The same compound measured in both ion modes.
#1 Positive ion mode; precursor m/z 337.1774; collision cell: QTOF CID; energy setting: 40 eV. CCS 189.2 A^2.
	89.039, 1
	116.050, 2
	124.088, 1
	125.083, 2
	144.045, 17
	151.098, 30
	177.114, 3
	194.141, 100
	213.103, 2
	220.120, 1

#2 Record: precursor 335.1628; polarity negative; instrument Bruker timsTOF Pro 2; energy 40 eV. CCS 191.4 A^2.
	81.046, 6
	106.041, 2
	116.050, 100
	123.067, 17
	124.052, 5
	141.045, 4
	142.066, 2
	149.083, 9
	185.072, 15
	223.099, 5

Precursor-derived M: 336.1701 from 337.1774 as [M+H]+, 336.1701 from 335.1628 as [M-H]-.
Identify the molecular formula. C18H20N6O
Interpreted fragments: from the [M-H]- precursor, 185.072 C11H9N2O-; 149.083 C7H9N4-; 123.067 C5H7N4-; 116.050 C8H6N-; 81.046 C4H5N2-
What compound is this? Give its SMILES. Cc1cc(N2CCN(C(=O)c3cc4ccccc4[nH]3)CC2)nc(N)n1
What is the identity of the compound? 4-[4-(1H-indole-2-carbonyl)piperazin-1-yl]-6-methylpyrimidin-2-amine
